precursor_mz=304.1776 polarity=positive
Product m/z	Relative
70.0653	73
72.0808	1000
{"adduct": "[M+H]+", "formula": "C15H21N5O2", "precursor_ion": "C15H22N5O2+", "fragments": "72.0808 C4H10N+; 70.0653 C4H8N+", "name": "N-{1-[2-(dimethylamino)ethyl]-1H-pyrazol-3-yl}-4,5,6,7-tetrahydro-1,2-benzoxazole-3-carboxamide", "smiles": "CN(C)CCn1ccc(NC(=O)c2noc3c2CCCC3)n1", "instrument": "Bruker timsTOF Pro 2", "collision_energy": "40 eV", "ccs": "173.9"}
